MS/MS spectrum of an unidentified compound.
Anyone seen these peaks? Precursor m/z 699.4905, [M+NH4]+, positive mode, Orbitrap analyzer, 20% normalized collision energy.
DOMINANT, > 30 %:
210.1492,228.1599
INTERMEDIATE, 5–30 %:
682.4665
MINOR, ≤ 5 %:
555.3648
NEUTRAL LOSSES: H3N (ammonia from the adduct) to 682.4665
FORMULA: C36H63N3O9
SMILES: CCC(C)C1C(=O)OC(C(C)C)C(=O)N(C)C(C(C)CC)C(=O)OC(C(C)C)C(=O)N(C)C(C(C)CC)C(=O)OC(C(C)C)C(=O)N1C
NAME: Enniatin A
